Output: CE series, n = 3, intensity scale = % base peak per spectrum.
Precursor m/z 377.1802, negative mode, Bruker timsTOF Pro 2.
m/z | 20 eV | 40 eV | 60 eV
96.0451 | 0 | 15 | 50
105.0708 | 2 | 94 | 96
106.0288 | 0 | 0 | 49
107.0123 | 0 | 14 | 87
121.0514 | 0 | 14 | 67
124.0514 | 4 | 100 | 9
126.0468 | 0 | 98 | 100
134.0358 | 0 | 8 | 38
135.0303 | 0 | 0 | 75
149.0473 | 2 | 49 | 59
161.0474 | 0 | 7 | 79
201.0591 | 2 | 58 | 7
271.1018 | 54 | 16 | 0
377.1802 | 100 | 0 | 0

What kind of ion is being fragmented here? [M-H]-. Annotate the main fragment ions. 271.1018 C11H13F2N4O2-; 201.0591 C7H7F2N4O-; 161.0474 C7H5N4O-; 149.0473 C6H5N4O-; 124.0514 C5H6N3O-; 105.0708 C8H9-; 96.0451 C5H6NO-. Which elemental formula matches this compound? C19H24F2N4O2. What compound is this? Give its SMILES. c1(NC(=O)N2CCC(O)(Cc3cccc(C)c3)CC2)cnn(C)c1C(F)F.
